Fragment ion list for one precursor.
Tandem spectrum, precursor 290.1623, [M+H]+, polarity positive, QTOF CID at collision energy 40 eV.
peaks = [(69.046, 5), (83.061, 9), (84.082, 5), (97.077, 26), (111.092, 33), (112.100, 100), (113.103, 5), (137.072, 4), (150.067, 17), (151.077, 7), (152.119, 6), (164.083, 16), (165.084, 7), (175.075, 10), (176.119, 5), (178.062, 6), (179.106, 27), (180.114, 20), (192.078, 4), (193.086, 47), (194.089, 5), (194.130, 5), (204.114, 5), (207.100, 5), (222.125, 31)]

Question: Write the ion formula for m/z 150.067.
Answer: C7H8N3O+
Question: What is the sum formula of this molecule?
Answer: C14H19N5O2
Question: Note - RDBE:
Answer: 8
Question: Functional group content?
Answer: amide, tertiary amine, piperazine, imidazole
Question: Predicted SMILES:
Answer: CCN1CCN(C(=O)c2cc(C)on2)CC1c1ncc[nH]1
Question: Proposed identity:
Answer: 1-ethyl-2-(1H-imidazol-2-yl)-4-(5-methyl-1,2-oxazole-3-carbonyl)piperazine
